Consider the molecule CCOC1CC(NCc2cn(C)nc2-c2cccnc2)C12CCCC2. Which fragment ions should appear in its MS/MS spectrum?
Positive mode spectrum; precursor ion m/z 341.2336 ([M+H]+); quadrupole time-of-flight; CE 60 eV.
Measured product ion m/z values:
(172.0870 : 34) (157.0636 : 38) (145.0760 : 34) (143.0605 : 64) (142.0525 : 30) (131.0606 : 100) (117.0547 : 25) (105.0452 : 38)
Collision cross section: 181.7
